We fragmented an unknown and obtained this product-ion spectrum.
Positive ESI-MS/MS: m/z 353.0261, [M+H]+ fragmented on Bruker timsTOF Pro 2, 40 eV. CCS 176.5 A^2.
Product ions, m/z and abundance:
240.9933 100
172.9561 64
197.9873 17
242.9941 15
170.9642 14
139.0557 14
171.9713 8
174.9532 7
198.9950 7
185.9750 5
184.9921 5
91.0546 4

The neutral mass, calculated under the [M+H]+ assumption, is 353.0261 - 1.0073 = 352.0188 Da.
Taking C16H11Cl2FN2O2 from the 147 candidates at 10 ppm (+1.9 ppm error, RDBE 11).
Breaking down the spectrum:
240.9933 C10H7Cl2N2O+, loss of C6H5FO
139.0557 C8H8FO+, loss of C8H4Cl2N2O
91.0546 C7H7+, loss of C9H5Cl2FN2O2
Solution: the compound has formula C16H11Cl2FN2O2 and SMILES CC(Oc1ccccc1F)c1nnc(-c2ccc(Cl)cc2Cl)o1.
